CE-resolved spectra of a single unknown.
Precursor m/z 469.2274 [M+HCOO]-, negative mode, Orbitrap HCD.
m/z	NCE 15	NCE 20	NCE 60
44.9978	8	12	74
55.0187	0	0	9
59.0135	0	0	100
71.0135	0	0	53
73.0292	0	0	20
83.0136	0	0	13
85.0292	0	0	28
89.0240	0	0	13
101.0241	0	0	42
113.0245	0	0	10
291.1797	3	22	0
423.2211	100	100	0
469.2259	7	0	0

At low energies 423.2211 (C19H35O10-) dominates the spectrum; 59.0135 (C2H3O2-) does so at high energies.
1. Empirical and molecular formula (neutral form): C19H36O10
2. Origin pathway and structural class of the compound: Fatty acids; Fatty acyl glycosides
3. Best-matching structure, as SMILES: CCCCCCCCOC1OC(COC2OCC(O)C(O)C2O)C(O)C(O)C1O
4. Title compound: (2R,3R,4S,5S,6R)-2-octoxy-6-[[(2S,3R,4S,5R)-3,4,5-trihydroxyoxan-2-yl]oxymethyl]oxane-3,4,5-triol
